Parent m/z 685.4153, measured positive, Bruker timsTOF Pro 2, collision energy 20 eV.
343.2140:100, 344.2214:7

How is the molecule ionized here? [2M+H]+. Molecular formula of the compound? C19H26N4O2.
